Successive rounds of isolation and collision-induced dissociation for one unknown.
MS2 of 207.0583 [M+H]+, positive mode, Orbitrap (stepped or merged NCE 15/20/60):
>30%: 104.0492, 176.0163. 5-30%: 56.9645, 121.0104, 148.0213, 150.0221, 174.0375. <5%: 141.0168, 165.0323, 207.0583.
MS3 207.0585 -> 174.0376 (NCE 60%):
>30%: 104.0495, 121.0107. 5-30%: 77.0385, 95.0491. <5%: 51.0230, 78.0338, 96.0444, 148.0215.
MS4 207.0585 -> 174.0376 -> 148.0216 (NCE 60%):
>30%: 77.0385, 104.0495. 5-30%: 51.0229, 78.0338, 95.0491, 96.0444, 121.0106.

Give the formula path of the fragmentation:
C10H11N2OS+ -(H3NO)-> C10H8NS+ -(C2H2)-> C8H6NS+
Question: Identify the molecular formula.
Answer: C10H10N2OS
Question: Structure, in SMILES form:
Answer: CNC(=O)c1sccc1-n1cccc1
